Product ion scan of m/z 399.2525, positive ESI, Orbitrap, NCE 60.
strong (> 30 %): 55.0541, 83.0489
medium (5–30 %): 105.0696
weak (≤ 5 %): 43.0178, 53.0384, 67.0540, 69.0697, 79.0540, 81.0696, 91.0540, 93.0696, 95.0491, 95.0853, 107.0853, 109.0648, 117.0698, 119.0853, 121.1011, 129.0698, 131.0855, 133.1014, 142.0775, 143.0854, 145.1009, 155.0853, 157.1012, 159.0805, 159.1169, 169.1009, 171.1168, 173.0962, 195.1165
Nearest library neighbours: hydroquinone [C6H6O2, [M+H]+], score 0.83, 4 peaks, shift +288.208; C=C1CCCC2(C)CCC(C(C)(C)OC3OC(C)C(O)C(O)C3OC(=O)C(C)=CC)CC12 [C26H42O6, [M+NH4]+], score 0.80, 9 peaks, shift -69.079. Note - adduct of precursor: [M+H-H2O]+. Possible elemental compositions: C25H36O5 (-1.2 ppm), C18H36N6O3S (-2.8 ppm), C26H32N4O (-4.4 ppm), C29H36S (+4.8 ppm); 29 CHNOPSFCl formulas within 5 ppm. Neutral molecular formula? C25H36O5. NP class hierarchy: Terpenoids / Sesquiterpenoids. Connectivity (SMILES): CC(C)=CCCC1(C)C=CC(OC(=O)C=C(C)C)C(C)(O)C=CC(=O)C(CO)=CC1. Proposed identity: vibsanin B.
